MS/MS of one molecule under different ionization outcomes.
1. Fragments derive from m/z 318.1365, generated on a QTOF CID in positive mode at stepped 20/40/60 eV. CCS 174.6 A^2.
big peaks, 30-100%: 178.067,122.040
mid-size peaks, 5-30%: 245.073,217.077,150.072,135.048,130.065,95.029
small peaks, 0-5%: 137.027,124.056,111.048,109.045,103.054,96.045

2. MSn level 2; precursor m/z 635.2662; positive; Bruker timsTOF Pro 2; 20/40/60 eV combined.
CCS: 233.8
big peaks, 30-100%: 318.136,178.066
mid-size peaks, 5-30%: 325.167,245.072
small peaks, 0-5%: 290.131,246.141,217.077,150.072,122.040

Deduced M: 317.1292 from 318.1365 as [M+H]+; 317.1295 from 635.2662 as [2M+H]+.
1. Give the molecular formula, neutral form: C15H16FN5O2
2. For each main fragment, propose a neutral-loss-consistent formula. from the [M+H]+ precursor, 178.067 C10H9FNO+, 150.072 C9H9FN+, 135.048 C8H6FN+, 122.040 C7H5FN+, 95.029 C6H4F+
3. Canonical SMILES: CN(C)C(=O)c1cn(C2CCN(c3ccccc3F)C2=O)nn1
